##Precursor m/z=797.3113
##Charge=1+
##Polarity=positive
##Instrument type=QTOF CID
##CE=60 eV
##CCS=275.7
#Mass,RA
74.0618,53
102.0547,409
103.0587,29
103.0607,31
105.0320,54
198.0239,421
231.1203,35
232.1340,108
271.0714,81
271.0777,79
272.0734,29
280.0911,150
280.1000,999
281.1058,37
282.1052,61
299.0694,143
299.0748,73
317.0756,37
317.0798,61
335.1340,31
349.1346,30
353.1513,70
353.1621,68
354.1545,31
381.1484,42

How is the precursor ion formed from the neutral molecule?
[2M+H]+
Molecular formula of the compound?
C18H26N2O6S
Fragment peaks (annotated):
353.1513 C17H25N2O4S+; 317.0798 C12H17N2O6S+; 299.0694 C12H15N2O5S+; 280.1000 C14H18NO3S+; 102.0547 C4H8NO2+
Please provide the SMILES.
CC(O)C(NC(=O)c1cccc(S(=O)(=O)N(C)C2CCCCC2)c1)C(=O)O
